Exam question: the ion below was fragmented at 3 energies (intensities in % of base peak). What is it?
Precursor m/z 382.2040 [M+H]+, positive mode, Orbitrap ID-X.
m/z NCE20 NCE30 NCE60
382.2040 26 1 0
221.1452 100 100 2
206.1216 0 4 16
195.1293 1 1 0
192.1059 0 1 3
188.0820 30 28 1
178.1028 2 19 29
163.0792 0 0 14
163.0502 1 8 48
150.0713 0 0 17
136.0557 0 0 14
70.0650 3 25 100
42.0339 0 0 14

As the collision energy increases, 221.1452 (C13H18FN2+) gives way to 70.0650 (C4H8N+) as the dominant ion.
1. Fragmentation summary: 221.1452 C13H18FN2+, 206.1216 C12H15FN2+, 188.0820 C10H10N3O+, 178.1028 C11H13FN+, 163.0792 C10H10FN+, 150.0713 C9H9FN+, 136.0557 C8H7FN+, 70.0650 C4H8N+
2. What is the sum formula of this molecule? C21H24FN5O
3. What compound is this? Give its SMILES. CC(NC(=O)c1cn2ccccc2n1)c1cc(F)ccc1N1CCN(C)CC1
